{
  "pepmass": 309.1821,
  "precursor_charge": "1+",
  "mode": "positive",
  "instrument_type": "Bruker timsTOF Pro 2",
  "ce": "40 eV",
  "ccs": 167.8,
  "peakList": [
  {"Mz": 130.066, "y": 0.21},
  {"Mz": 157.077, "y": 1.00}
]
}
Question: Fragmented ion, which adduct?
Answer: [M+H]+
Question: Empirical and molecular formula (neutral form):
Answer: C17H20N6
Question: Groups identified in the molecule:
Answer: secondary amine; benzene ring; imidazole
Question: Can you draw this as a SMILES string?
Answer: Cc1nnc2n1CC(NCc1ccc(-n3ccnc3)cc1)CC2
